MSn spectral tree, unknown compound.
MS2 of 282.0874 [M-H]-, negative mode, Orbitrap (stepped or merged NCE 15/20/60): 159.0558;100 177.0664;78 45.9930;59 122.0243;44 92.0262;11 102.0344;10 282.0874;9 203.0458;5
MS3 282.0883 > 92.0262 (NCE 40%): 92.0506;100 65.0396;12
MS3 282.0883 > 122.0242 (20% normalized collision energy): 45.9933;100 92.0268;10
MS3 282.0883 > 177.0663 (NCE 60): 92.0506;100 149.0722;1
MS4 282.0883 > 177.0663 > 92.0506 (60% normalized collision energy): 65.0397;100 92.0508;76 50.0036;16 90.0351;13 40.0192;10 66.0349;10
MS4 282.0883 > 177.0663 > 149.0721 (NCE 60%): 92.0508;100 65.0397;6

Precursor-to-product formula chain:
C15H12N3O3- -(C9H8N2O)-> C6H4NO2-
C15H12N3O3- -(C6H3NO)-> C9H9N2O2- -(C3H3NO2)-> C6H6N-
C15H12N3O3- -(C6H3NO)-> C9H9N2O2- -(CO)-> C8H9N2O-
{"formula": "C15H13N3O3", "smiles": "CN1C(=O)c2ccccc2NC1c1ccc([N+](=O)[O-])cc1"}
